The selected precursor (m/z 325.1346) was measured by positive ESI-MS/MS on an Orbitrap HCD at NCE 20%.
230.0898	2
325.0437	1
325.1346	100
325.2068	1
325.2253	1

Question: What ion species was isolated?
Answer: [M+H]+
Question: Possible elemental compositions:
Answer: C19H17FN2O2 (-0.3 ppm), C11H19ClF2N6O (-1.1 ppm), C16H21ClF4 (+1.6 ppm), C12H14F2N8O (+4.5 ppm); 26 CHNOPSFCl formulas within 5 ppm
Question: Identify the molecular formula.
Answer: C19H17FN2O2
